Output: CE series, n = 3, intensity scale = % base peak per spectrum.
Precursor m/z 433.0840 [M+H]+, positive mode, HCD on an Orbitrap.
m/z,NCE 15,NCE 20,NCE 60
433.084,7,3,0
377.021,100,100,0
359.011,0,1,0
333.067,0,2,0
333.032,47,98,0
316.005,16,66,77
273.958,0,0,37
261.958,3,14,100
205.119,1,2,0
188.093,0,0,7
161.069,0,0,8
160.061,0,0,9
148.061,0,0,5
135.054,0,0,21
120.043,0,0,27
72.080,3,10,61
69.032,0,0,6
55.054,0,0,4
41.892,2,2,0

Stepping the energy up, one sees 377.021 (C10H14IN6O2+) lose its lead to 261.958 (C5H5IN5+).
Proposed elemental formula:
C14H21IN6O2
Canonical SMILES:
CC(C)(C)OC(=O)NCCCCn1nc(I)c2c(N)ncnc21
